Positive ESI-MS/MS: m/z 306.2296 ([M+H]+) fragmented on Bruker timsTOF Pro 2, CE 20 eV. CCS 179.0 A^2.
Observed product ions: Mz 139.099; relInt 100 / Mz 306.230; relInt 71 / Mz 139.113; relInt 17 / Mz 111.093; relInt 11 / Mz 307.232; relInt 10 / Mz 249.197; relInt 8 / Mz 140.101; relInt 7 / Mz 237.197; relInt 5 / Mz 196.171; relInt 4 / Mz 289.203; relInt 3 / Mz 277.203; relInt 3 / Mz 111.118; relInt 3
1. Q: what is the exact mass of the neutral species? 305.2216
2. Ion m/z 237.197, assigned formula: C14H25N2O+
3. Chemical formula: C16H27N5O
4. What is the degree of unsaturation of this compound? 6
5. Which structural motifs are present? amide; primary amine
6. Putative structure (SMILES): NCC(C(=O)N1CCCn2nncc2C1)C1CCCCCC1
